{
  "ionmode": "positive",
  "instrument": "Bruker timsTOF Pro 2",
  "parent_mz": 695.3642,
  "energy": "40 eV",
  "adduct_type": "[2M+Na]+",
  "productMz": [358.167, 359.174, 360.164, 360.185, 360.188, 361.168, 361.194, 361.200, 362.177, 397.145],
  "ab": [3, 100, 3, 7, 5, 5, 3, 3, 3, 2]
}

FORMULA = C18H28N2O2S
PRECURSOR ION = C36H56N4NaO4S2+
